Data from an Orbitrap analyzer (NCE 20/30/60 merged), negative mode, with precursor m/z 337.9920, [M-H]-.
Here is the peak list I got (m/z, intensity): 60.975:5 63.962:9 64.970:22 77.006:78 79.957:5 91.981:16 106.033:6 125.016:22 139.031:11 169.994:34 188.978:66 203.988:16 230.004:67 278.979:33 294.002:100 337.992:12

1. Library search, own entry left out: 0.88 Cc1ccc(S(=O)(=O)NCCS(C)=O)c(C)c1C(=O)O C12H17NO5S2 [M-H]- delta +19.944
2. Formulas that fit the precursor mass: C12H7ClFN5O2S (-0.1 ppm), C11H14ClNO5S2 (-2.7 ppm), C16H4F2N3O2P (-4.8 ppm); 51 CHNOPSFCl formulas within 5 ppm
3. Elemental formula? C11H14ClNO5S2
4. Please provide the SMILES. Cc1c(C(=O)O)cc(Cl)cc1S(=O)(=O)NCC[S+](C)[O-]
